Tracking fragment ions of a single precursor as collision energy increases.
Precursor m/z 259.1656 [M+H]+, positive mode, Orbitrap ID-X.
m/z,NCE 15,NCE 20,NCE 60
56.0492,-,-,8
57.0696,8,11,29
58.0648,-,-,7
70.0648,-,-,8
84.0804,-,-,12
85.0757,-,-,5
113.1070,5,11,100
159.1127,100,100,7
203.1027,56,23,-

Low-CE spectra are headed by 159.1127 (C7H15N2O2+); high-CE spectra are headed by 113.1070 (C6H13N2+).
1. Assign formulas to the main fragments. 203.1027 C8H15N2O4+, 159.1127 C7H15N2O2+, 113.1070 C6H13N2+, 84.0804 C5H10N+, 57.0696 C4H9+
2. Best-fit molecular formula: C12H22N2O4
3. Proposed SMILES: CC(C(=O)O)N1CCN(C(=O)OC(C)(C)C)CC1
